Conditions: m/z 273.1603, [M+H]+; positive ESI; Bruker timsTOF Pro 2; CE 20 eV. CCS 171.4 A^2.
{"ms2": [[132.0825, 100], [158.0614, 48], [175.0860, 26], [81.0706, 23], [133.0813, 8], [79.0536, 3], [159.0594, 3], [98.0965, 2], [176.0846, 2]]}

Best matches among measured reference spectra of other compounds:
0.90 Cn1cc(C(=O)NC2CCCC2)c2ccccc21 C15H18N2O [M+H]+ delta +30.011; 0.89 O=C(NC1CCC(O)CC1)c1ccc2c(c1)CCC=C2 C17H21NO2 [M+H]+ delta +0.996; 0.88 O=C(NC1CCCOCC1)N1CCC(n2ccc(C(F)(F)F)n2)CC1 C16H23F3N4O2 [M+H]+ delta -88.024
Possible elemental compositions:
C11H23F3N2S (-1.4 ppm), C16H20N2O2 (+2.0 ppm), C13H21FN2O3 (-2.2 ppm), C14H25O3P (-4.1 ppm), C13H24ClF3 (+4.3 ppm); 13 CHNOPSFCl formulas within 10 ppm
Which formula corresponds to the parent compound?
C16H20N2O2
What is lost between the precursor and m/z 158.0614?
C6H13NO
Deduced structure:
Cc1ccc2[nH]c(C(=O)NC3CCC(O)CC3)cc2c1
Title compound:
N-(4-hydroxycyclohexyl)-5-methyl-1H-indole-2-carboxamide
